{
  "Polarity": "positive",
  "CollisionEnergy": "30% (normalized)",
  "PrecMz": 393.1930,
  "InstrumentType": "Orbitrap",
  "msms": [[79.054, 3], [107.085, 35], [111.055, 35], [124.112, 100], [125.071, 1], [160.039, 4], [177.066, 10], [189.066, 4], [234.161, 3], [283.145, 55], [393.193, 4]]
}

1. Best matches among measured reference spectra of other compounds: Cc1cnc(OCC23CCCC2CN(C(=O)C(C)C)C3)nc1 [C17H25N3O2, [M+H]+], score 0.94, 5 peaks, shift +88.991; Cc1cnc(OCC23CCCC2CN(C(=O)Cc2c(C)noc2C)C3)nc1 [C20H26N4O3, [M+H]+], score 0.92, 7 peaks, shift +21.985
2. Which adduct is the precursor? [M+H]+
3. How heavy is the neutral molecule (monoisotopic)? 392.1848
4. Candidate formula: C22H24N4O3
5. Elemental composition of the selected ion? C22H25N4O3+
6. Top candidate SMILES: c1ccc2c(CC(=O)N3CC4CCCC4(COc4ncc(C)cn4)C3)noc2c1
